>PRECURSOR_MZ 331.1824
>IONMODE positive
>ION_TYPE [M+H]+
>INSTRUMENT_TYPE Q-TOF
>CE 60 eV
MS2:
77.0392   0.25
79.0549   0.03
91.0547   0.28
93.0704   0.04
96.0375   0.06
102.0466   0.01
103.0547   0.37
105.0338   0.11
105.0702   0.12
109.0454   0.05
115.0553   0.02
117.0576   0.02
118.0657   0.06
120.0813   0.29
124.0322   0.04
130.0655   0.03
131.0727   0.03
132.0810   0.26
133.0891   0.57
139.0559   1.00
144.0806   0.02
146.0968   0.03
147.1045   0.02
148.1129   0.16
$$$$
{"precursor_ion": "C19H24FN2O2+", "formula": "C19H23FN2O2", "rdbe": "9", "smiles": "COc1ccc(CC(=O)NC(CN(C)C)c2ccccc2)cc1F"}
